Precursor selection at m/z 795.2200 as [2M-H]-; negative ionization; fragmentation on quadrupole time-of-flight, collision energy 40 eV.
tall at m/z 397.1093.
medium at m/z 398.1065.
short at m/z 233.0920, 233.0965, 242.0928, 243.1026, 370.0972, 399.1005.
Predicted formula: C20H19ClN4O3. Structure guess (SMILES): O=C(c1cccc(O)c1)N1CCN(Cc2nnc(-c3ccccc3Cl)o2)CC1.
